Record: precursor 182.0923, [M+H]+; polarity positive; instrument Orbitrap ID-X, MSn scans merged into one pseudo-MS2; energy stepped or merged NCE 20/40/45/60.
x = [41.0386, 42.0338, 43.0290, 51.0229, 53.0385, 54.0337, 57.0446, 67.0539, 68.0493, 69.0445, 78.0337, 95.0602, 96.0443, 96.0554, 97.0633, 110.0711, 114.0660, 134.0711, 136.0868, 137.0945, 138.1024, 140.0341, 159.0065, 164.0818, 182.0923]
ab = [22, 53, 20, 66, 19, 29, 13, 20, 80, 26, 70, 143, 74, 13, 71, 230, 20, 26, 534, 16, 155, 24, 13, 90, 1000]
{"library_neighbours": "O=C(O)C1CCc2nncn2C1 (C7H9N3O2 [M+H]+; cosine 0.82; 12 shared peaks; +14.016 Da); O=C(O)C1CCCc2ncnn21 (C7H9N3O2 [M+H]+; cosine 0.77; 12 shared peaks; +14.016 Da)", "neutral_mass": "181.0851", "candidate_formulas": "C8H11N3O2 (-0.6 ppm)", "formula": "C8H11N3O2", "fragments": "138.1024 C7H12N3+; 136.0868 C7H10N3+; 110.0711 C5H8N3+", "smiles": "Cc1nc2n(n1)CC(C(=O)O)CC2"}
